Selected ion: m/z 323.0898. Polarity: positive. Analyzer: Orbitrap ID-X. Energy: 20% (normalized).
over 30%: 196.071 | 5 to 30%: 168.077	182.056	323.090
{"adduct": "[M+H]+", "neutral_mass": "322.0833", "candidate_formulas": "C12H19FN2O3S2 (+1.3 ppm), C14H15ClN4O3 (-2.3 ppm), C11H21ClF2O4S (+2.5 ppm); 46 CHNOPSFCl formulas within 5 ppm", "formula": "C14H15ClN4O3", "fragments": "196.071 C8H10N3O3+; 182.056 C7H8N3O3+; 168.077 C7H10N3O2+", "smiles": "COCc1cc(=O)n(CC(=O)Nc2ccc(Cl)cc2)c(N)n1", "name": "2-[2-AMINO-4-(METHOXYMETHYL)-6-OXO-1,6-DIHYDROPYRIMIDIN-1-YL]-N-(4-CHLOROPHENYL)ACETAMIDE"}
